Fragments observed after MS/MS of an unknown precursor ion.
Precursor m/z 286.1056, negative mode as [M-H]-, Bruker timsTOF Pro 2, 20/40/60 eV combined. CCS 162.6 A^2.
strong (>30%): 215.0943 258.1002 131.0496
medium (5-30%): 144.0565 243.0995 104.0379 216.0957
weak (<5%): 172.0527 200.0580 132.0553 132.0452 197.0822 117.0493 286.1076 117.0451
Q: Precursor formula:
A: C12H12N7O2-
Q: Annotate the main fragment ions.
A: 258.1002 C12H12N5O2-; 243.0995 C11H11N6O-; 144.0565 C8H6N3-
Q: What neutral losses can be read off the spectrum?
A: N2 (nitrogen) to 258.1002; CHNO (isocyanic acid) to 243.0995
Q: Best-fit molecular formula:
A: C12H13N7O2
Q: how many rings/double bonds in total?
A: 10
Q: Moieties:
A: amide, aniline nitrogen, urea, benzene ring
Q: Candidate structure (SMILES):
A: O=C(CNc1cccc(-n2cnnn2)c1)N1CCNC1=O
Q: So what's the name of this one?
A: 1-(2-{[3-(1H-1,2,3,4-tetrazol-1-yl)phenyl]amino}acetyl)imidazolidin-2-one
